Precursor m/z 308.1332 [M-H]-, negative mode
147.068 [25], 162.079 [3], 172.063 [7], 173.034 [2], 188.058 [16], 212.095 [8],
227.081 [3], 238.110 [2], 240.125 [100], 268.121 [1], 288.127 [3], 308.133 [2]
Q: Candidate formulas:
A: C16H21ClFN3 (-1.1 ppm), C14H17F2N5O (+1.2 ppm), C12H22F2N3O2P (-4.2 ppm), C13H21F2NO5 (+5.5 ppm), C16H20FNO4 (+9.2 ppm); 26 CHNOPSFCl formulas within 10 ppm
Q: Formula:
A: C14H17F2N5O
Q: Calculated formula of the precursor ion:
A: C14H16F2N5O-
Q: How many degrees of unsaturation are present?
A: 8
Q: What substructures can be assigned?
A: amide; imidazole; pyrazole
Q: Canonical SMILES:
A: Cn1ccnc1-c1cc(NC(=O)C2(C(F)F)CCCC2)[nH]n1
Q: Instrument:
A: Bruker timsTOF Pro 2
Q: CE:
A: 40 eV
Q: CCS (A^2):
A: 174.4
